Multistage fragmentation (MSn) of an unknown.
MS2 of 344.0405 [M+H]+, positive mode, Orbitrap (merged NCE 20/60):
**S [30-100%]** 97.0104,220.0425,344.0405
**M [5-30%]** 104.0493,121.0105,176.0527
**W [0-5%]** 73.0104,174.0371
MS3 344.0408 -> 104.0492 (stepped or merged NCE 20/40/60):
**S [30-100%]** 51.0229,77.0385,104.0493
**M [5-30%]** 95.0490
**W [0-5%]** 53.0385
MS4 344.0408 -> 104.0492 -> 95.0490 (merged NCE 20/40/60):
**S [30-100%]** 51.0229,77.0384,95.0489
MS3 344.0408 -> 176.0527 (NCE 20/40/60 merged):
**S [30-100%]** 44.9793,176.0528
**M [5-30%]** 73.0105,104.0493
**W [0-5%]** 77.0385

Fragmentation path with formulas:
C17H14NO3S2+ -(C7H4O3S)-> C10H10NS+
Candidate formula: C17H13NO3S2
What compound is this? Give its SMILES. c1csc(C(=O)COC(=O)c2sc(-c3ccccc3)nc2C)c1
